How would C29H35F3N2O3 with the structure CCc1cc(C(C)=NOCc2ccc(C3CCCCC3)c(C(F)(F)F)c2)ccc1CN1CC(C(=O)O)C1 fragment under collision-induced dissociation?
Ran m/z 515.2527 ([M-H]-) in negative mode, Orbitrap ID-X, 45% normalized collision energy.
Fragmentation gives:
s (30-100%) at m/z 243.113, 227.104, 171.093, 237.109, 71.013.
m (5-30%) at m/z 189.103, 217.102.
